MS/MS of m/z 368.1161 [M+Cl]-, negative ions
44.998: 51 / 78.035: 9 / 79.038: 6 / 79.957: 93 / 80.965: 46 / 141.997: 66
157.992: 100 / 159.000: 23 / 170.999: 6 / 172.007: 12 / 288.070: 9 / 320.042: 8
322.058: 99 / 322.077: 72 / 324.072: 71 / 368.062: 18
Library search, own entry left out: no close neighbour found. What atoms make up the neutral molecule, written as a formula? C20H19N3O2. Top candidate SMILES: CC(NC(=O)Cn1cnc(-c2ccccc2)cc1=O)c1ccccc1. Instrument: Orbitrap ID-X, MSn scans merged into one pseudo-MS2. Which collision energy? NCE 15/20/40/60 merged.
